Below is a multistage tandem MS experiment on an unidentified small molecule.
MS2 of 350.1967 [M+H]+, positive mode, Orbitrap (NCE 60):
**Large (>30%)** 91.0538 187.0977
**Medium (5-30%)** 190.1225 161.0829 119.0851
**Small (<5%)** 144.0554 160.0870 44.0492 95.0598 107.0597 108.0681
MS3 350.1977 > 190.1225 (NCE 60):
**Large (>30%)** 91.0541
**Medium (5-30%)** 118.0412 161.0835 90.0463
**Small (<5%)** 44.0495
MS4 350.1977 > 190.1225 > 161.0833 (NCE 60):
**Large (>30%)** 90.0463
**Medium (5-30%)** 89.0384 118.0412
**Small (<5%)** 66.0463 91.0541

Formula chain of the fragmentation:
C20H24N5O+ -(C8H8N4)-> C12H16NO+ -(C2H5)-> C10H11NO+
{"formula": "C20H23N5O", "smiles": "CCC(C(=O)NCCNc1ccc(-n2cccc2)nn1)c1ccccc1"}
